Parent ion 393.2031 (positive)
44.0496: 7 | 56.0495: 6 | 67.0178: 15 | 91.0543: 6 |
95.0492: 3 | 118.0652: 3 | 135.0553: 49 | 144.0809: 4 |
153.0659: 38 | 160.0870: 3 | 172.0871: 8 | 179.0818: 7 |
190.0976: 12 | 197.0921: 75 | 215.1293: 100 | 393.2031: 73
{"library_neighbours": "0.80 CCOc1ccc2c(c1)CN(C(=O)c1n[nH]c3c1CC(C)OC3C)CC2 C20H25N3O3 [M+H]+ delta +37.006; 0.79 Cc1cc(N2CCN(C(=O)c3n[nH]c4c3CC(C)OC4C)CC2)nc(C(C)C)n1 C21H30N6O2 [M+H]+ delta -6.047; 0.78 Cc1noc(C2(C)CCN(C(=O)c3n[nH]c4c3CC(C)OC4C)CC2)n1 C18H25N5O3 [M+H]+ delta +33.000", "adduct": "[M+H]+", "formula": "C21H24N6O2", "smiles": "n12c(Cc3ccccc3)nnc1CN(C(=O)c1n[nH]c3c1CC(C)OC3C)CC2", "instrument": "Orbitrap ID-X", "collision_energy": "stepped or merged NCE 20/45/60"}
